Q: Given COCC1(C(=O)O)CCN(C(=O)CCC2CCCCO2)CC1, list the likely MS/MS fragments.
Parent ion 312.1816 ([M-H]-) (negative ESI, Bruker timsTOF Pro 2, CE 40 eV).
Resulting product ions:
above 30% of base peak: 139.076,236.165,156.103. 5-30%: 138.091,206.154,126.092,96.081,109.066.
Ion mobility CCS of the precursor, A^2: 195.3
